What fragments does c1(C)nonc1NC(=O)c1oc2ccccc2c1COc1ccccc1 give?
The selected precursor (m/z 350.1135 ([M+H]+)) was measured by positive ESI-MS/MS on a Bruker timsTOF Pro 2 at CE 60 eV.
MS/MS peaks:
'77.039','9' / '89.039','29' / '91.055','9' / '101.039','14' / '102.047','17' / '116.050','96' / '128.050','13' / '130.042','12' / '144.045','68' / '156.045','13' / '171.056','100' / '172.040','86'
CCS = 183.2
